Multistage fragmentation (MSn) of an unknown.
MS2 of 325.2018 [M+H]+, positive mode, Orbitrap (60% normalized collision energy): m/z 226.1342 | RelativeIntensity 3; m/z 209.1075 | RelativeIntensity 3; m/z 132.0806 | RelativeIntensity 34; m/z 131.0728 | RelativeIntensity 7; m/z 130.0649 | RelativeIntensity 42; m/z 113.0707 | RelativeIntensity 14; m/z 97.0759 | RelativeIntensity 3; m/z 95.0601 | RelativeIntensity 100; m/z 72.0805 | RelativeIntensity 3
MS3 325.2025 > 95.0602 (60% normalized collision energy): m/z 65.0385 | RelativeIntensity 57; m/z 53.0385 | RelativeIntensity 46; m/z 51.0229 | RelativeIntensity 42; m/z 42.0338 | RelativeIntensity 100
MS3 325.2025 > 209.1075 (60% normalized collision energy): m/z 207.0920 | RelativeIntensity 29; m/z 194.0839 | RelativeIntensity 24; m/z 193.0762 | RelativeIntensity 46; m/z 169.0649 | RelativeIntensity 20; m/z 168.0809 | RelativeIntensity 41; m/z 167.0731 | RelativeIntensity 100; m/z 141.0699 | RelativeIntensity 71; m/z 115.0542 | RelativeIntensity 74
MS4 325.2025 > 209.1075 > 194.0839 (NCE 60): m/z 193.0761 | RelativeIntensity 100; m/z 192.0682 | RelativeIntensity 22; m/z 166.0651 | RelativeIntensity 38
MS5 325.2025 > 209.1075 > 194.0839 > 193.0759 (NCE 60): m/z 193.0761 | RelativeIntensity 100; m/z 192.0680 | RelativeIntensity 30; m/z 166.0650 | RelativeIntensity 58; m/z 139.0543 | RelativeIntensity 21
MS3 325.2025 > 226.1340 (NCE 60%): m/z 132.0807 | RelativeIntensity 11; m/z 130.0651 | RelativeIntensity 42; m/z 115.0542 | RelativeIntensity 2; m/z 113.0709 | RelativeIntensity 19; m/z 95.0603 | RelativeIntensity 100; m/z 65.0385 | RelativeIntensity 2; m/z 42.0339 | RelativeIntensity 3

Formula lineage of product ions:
C19H25N4O+ -(C14H18N2O)-> C5H7N2+
C19H25N4O+ -(C5H12N2O)-> C14H13N2+ -(CH3)-> C13H10N2+ -(H)-> C13H9N2+
C19H25N4O+ -(C5H9NO)-> C14H16N3+
FORMULA: C19H24N4O
SMILES: Cc1cc(CN2Cc3ccccc3CC2C(=O)N2CCCC2)n[nH]1
